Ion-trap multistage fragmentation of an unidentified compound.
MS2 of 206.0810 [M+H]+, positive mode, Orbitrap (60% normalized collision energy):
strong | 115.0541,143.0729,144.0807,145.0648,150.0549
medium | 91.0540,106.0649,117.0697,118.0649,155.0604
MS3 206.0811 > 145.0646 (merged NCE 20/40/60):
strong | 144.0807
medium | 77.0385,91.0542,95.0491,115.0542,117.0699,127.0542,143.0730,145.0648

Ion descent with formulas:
C11H12NO3+ -(CH3NO2)-> C10H9O+
Determine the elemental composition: C11H11NO3. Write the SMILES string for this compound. O=C1CCCc2cc(C(=O)O)ccc2N1.
